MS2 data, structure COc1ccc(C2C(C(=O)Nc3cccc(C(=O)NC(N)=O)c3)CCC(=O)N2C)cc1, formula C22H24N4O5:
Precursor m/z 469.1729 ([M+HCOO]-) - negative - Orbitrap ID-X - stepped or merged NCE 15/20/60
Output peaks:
m/z | Relative | ion
---: | ---: | ---:
84.045 | 25 | C4H6NO-
126.055 | 14 | 
135.056 | 56 | 
161.035 | 25 | C8H5N2O2-
202.086 | 12 | C12H12NO2-
380.161 | 60 | C21H22N3O4-
406.141 | 11 | C22H20N3O5-
423.167 | 100 | C22H23N4O5-
